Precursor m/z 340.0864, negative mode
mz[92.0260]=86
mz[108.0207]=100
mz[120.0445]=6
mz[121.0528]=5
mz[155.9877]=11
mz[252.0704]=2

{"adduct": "[M-H]-", "neutral_mass": "341.0933", "formula": "C15H19NO6S", "fragments": "155.9877 C6H4O3S-; 92.0260 C6H4O-", "rdbe": "7", "smiles": "CN(CC1=CCCOC1)S(=O)(=O)c1ccc(OCC(=O)O)cc1", "name": "2-(4-{[(5,6-dihydro-2H-pyran-3-yl)methyl](methyl)sulfamoyl}phenoxy)acetic acid", "instrument": "Bruker timsTOF Pro 2", "collision_energy": "60 eV", "ccs": "198.2"}
